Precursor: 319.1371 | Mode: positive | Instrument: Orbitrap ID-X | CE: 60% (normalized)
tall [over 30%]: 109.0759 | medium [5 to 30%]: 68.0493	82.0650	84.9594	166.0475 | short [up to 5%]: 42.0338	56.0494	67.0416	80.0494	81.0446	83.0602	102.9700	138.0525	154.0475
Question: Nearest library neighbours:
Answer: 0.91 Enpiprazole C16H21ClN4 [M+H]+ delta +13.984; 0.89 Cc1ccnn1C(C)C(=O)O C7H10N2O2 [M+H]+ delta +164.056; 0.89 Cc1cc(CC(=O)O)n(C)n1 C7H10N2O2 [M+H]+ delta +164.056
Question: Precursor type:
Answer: [M+H]+
Question: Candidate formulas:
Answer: C18H20ClFN2 (-0.3 ppm), C8H18ClF3N8 (+1.0 ppm), C13H17F3N4O2 (-1.7 ppm), C12H24F2O5S (-4.5 ppm); 20 CHNOPSFCl formulas within 5 ppm
Question: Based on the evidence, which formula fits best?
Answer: C13H17F3N4O2
Question: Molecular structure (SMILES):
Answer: CC(C(=O)N1CC(C(N)=O)C(C(F)(F)F)C1)c1cnn(C)c1
